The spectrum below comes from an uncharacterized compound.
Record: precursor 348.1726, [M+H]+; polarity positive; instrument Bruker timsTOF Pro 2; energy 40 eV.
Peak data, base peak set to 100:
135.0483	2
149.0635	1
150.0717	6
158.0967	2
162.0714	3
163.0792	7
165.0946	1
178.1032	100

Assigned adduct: [M+H]+. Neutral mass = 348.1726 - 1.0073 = 347.1653 Da.
10 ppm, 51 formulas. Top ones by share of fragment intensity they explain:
C18H22FN3O3 +2.3 ppm, 100%
C16H19F2N7 -4.8 ppm, 100%
C18H22F5N -5.5 ppm, 100%
C18H22FN3O3 or C16H19F2N7? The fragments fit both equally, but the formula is C18H22FN3O3 (+2.3 ppm, RDBE 9).
Fragment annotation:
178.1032 C11H13FN+, loss of C7H10N2O3
163.0792 C10H10FN+, loss of C8H13N2O3
150.0717 C9H9FN+, loss of C9H14N2O3
Fragmentation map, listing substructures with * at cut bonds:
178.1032 *CN1CCCc2ccc(C)c(F)c21
163.0792 *N1CCCc2ccc(C)c(F)c21
150.0717 *c1ccc2c(c1F)N(*)CCC2
The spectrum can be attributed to 8-fluoro-1-{[5-(3-methoxyoxolan-3-yl)-1,3,4-oxadiazol-2-yl]methyl}-7-methyl-1,2,3,4-tetrahydroquinoline, C18H22FN3O3, COC1(c2nnc(CN3CCCc4ccc(C)c(F)c43)o2)CCOC1.
